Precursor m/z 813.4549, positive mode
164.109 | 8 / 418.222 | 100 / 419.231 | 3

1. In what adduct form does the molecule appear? [2M+Na]+
2. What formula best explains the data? C22H29N5O2
3. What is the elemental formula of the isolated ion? C44H58N10NaO4+
4. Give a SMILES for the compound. c1(NC2CCN(C(=O)NCC3(c4ccccc4C)CC3)CC2)nccc(OC)n1
5. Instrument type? Bruker timsTOF Pro 2
6. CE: 40 eV
7. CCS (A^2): 281.1
